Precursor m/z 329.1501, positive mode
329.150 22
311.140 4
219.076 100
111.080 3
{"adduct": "[M+H]+", "formula": "C18H20N2O4", "precursor_ion": "C18H21N2O4+", "smiles": "O=C(CC1CCCC1)NCc1cc(-c2ccc3c(c2)OCO3)on1", "instrument": "Orbitrap ID-X", "collision_energy": "NCE 15"}
